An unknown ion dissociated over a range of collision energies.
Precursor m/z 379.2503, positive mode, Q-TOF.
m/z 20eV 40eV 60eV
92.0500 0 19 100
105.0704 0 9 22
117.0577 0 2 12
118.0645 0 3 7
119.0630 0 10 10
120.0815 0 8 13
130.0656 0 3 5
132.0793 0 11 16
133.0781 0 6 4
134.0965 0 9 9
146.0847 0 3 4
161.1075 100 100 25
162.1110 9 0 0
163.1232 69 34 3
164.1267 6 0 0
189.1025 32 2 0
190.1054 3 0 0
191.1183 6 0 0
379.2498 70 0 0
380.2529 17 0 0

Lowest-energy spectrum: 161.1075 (C10H13N2+) on top. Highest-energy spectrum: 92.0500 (C6H6N+) on top.
adduct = [M+H]+
formula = C23H30N4O
smiles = c1ccc(CN2CCN(C(=O)CN(Cc3ccccn3)C3CC3)CC2)c(C)c1
